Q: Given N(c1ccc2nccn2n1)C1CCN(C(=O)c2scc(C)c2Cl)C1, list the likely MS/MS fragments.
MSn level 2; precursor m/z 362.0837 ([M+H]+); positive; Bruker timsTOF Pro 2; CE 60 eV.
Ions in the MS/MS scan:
158.967 = 100
135.067 = 26
130.972 = 6
108.056 = 6
120.056 = 5
94.040 = 3
87.000 = 3
81.045 = 3
96.045 = 3
78.034 = 2
173.082 = 2
CCS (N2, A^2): 186.1
